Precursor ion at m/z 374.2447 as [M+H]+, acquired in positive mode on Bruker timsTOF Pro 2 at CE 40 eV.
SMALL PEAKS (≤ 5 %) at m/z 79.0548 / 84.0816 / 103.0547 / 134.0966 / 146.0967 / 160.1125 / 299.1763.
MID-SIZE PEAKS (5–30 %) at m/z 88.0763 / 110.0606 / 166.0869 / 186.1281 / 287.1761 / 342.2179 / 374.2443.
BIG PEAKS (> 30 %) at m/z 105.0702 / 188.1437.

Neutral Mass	373.2365
Precursor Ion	C21H32N3O3+
Fragments	287.1761 C17H23N2O2+, 188.1437 C13H18N+, 186.1281 C13H16N+, 105.0702 C8H9+, 88.0763 C4H10NO+
Formula	C21H31N3O3
Rdbe	8
Groups	amide; lactam; methoxy; tertiary amine; benzene ring; piperidine
Smiles	COCCN1CC(C(=O)NC2CCN(CCc3ccccc3)CC2)CC1=O
